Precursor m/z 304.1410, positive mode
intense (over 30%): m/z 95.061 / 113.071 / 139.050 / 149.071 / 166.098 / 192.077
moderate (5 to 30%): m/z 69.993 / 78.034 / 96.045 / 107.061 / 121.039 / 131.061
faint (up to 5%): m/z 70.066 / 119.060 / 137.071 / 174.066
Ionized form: [M+H]+
Exact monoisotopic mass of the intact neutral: 303.1331
Formula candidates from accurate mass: C14H17N5O3 (+1.9 ppm), C8H19F2N5O5 (-5.6 ppm), C10H23ClFN3O4 (-7.9 ppm), C8H22ClN5O5 (+9.2 ppm); 29 CHNOPSFCl formulas within 10 ppm
Which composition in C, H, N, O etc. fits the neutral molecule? C14H17N5O3
Formula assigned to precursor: C14H18N5O3+
Main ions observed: 192.077 C9H10N3O2+; 166.098 C8H12N3O+; 149.071 C8H9N2O+; 139.050 C6H7N2O2+; 131.061 C8H7N2+; 113.071 C5H9N2O+; 95.061 C5H7N2+; 78.034 C5H4N+
Loss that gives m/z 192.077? C5H8N2O
Proposed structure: Cc1nc(NC(=O)NCCC(=O)Nc2ccccn2)oc1C
MS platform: Bruker timsTOF Pro 2
CE: stepped 20/40/60 eV
CCS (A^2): 173.6
